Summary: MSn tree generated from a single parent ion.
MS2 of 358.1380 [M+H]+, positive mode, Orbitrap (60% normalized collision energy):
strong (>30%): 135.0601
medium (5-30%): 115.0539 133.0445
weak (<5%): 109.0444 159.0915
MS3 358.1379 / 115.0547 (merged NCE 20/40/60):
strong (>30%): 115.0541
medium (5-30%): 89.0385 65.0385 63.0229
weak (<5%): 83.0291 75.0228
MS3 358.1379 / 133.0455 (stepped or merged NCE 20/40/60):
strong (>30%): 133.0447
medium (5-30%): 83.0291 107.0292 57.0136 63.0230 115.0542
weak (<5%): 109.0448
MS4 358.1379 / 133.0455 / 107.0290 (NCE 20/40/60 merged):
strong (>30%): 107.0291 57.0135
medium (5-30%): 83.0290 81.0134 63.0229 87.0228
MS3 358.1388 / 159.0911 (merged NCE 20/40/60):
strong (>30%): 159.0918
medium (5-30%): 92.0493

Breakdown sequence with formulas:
C19H21FN3OS+, minus C10H14FN3OS gives C9H7+
C19H21FN3OS+, minus C10H15N3OS gives C9H6F+, minus C2H2 gives C7H4F+
C19H21FN3OS+, minus C9H10FNOS gives C10H11N2+
Formula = C19H20FN3OS
Smiles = O=C(N1CC2CN(c3nccs3)CC2C1)C1(c2ccc(F)cc2)CC1
